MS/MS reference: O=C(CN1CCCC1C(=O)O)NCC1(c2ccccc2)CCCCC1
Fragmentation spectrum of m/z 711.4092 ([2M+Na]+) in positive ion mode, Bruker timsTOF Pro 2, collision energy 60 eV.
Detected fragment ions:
- 150.0534,15.7% = C6H9NNaO2+
- 212.1420,5.5% = C13H19NNa+
- 321.1938,4.2% = C19H26N2NaO+
- 367.1997,100.0% = C20H28N2NaO3+
CCS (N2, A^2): 270.9
